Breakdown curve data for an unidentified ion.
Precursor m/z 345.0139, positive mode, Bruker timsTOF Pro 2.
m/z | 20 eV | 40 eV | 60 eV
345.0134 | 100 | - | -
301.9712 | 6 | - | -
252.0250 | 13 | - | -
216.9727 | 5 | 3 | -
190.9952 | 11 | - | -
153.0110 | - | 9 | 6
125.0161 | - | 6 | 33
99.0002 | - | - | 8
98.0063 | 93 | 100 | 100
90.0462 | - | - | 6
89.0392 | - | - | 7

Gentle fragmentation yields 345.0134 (C13H14ClN2O3S2+) as the main ion, while stronger fragmentation makes 98.0063 (C4H4NS+) the main ion.
Adduct: [M+H]+
Fragments: 125.0161 C5H5N2S+; 98.0063 C4H4NS+
Formula: C13H13ClN2O3S2
Smiles: c12c(cc(Cl)cc1S(=O)(=O)N(C)Cc1nccs1)CCO2
